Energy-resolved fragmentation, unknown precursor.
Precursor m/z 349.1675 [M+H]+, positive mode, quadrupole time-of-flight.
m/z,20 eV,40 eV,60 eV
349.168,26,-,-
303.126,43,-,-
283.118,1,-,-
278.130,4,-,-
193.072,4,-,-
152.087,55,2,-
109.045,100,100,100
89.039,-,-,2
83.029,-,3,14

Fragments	303.126 C15H16FN4O2+; 152.087 C9H11FN+; 109.045 C7H6F+
Formula	C17H21FN4O3
Smiles	CCOC(=O)c1cnn(C)c1NC(=O)CN(C)Cc1ccc(F)cc1
